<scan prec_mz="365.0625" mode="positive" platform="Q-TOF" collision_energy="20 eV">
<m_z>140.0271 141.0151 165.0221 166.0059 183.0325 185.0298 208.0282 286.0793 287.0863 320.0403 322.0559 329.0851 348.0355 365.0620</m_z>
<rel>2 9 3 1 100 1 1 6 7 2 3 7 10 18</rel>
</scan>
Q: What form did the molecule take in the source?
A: [M+H]+
Q: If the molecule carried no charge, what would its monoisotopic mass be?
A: 364.0539
Q: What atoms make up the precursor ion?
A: C16H12ClF2N4O2+
Q: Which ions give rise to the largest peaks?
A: 348.0355 C16H9ClF2N3O2+; 329.0851 C16H11F2N4O2+; 287.0863 C15H11F2N3O+; 286.0793 C15H10F2N3O+; 183.0325 C8H8ClN2O+
Q: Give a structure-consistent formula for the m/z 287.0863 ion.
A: C15H11F2N3O+
Q: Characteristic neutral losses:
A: H3N (ammonia) to 348.0355; ClH (hydrogen chloride) to 329.0851
Q: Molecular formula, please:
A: C16H11ClF2N4O2
Q: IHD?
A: 12
Q: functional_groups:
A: amide, aniline nitrogen, benzene ring, aryl fluoride, aryl chloride
Q: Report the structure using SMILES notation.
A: NC(=O)c1ccc(NCc2noc(-c3ccc(F)cc3F)n2)cc1Cl
